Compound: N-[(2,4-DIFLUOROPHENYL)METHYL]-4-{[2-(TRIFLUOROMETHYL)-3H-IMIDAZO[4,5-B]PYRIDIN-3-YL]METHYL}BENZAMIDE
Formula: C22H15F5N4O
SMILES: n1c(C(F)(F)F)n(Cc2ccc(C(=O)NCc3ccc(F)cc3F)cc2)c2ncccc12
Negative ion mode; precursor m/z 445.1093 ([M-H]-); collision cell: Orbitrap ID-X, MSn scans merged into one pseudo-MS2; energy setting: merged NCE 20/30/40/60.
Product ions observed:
186.0282:100 136.0316:2 116.0254:7 41.9984:7
